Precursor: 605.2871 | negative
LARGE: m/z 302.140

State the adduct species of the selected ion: [2M-H]-. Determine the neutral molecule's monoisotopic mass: 303.1471. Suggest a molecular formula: C17H21NO4. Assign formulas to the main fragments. 302.140 C17H20NO4-. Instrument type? Bruker timsTOF Pro 2. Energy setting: 20 eV. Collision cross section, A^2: 257.1.
